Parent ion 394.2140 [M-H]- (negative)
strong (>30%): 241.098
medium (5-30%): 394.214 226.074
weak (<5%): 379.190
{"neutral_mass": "395.2209", "candidate_formulas": "C23H29N3O3 (+1.0 ppm), C16H35ClN5O2P (-1.0 ppm), C11H29F4N9S (+2.5 ppm), C18H29F4N3O2 (+4.3 ppm); 53 CHNOPSFCl formulas within 10 ppm", "formula": "C23H29N3O3", "precursor_ion": "C23H28N3O3-", "rdbe": "11", "smiles": "C1CCCCN(C(=O)CCNC(=O)c2ccccc2Nc2ccc(OC)cc2)C1", "name": "N-[3-(azepan-1-yl)-3-oxopropyl]-2-[(4-methoxyphenyl)amino]benzamide", "instrument": "Bruker timsTOF Pro 2", "collision_energy": "20 eV", "ccs": "196.8"}
